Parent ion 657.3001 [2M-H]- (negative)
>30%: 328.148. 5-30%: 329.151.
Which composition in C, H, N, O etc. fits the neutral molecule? C18H20FN3O2
Instrument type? Bruker timsTOF Pro 2
Energy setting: 20 eV
Collision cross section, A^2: 265.7
